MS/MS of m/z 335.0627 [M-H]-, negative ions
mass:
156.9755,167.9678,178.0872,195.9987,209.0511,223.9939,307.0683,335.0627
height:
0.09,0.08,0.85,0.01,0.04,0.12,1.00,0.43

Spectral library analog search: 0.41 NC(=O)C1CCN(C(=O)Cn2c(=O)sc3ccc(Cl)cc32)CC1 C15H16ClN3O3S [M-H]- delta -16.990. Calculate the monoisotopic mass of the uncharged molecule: 336.0699. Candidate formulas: C16H17ClN2O2S (+0.1 ppm), C13H17FO7S (+6.2 ppm), C8H18ClFN4O5S (+8.7 ppm), C19H13FN2OS (-9.8 ppm); 111 CHNOPSFCl formulas within 10 ppm. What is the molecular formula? C16H17ClN2O2S. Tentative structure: O=C1CCC2(C(=O)NC3CCCC3)Sc3ccc(Cl)cc3N12. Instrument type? Bruker timsTOF Pro 2. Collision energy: 20 eV. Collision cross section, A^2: 179.3.
